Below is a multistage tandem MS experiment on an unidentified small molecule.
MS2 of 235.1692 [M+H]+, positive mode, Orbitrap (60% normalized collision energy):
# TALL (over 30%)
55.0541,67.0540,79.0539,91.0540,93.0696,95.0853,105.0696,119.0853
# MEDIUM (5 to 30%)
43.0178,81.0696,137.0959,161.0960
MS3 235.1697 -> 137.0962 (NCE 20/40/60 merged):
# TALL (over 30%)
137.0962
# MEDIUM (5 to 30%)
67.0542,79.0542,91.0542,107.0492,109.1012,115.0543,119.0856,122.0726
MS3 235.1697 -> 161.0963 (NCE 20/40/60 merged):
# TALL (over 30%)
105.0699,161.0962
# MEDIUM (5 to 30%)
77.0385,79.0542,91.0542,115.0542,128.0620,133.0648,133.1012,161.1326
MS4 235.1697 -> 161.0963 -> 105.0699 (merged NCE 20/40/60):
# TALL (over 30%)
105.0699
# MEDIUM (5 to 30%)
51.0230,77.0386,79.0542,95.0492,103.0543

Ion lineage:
C15H23O2+ -(C6H10O)-> C9H13O+
C15H23O2+ -(C4H10O)-> C11H13O+ -(C3H4O)-> C8H9+
- So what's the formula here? C15H22O2
- Biosynthetic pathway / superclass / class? Terpenoids > Sesquiterpenoids
- Name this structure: Isopetasol
- SMILES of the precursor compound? CC(C)=C1CC2(C)C(=CC1=O)CCC(O)C2C
- Organisms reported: Petasites pyrenaicus, Petasites hybridus, Petasites fragrans, Petasites formosanus
